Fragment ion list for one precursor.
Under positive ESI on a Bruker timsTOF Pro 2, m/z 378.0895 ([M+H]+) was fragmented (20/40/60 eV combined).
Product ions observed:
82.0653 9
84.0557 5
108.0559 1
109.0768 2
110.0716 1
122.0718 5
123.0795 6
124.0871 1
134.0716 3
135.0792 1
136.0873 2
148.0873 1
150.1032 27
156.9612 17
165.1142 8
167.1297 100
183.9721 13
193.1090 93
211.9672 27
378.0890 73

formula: C17H17Cl2N5O
smiles: Cn1cnnc1C1CCN(C(=O)c2cc3c(Cl)c(Cl)ccc3[nH]2)CC1
name: 4,5-dichloro-2-[4-(4-methyl-4H-1,2,4-triazol-3-yl)piperidine-1-carbonyl]-1H-indole
